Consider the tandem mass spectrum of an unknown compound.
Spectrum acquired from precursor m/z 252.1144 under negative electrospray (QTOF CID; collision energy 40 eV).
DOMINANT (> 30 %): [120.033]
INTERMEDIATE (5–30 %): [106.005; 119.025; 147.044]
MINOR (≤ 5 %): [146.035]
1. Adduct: [M-H]-
2. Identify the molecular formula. C15H15N3O
3. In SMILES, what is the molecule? C(#N)c1nc(C(=C)C)oc1NCc1ccc(C)cc1
